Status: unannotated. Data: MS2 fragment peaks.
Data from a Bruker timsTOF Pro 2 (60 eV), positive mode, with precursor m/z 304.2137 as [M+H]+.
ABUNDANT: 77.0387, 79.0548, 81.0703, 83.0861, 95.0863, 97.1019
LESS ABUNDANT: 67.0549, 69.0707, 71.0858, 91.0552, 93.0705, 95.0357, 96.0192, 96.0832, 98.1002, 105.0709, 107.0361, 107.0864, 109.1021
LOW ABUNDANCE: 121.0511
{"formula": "C16H25N5O", "rdbe": "7", "groups": "amide, nitrile", "smiles": "CCC(C)(C)C1CCC(NC(=O)Cn2cnc(C#N)n2)CC1"}
